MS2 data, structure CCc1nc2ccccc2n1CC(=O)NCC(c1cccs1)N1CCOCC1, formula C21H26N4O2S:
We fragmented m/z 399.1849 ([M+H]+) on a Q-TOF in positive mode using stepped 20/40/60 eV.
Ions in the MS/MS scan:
strong (>30%): 159.0920 [C10H11N2+] 312.1171 [C17H18N3OS+]
medium (5-30%): 123.0260 [C7H7S+] 147.0921 [C9H11N2+] 187.0870 [C11H11N2O+] 399.1856 [C21H27N4O2S+]
weak (<5%): 97.0110 [C5H5S+] 138.0376 [C7H8NS+]
